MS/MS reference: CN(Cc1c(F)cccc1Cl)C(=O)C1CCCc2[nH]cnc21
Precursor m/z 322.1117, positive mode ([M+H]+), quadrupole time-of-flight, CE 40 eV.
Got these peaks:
above 30% of base peak: 121.0767 | 5-30%: 94.0659 104.0502 143.0063 [C7H5ClF+] 149.0716 [C8H9N2O+] | below 5%: 77.0393 174.0483 [C8H10ClFN+]
CCS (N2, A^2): 174.2
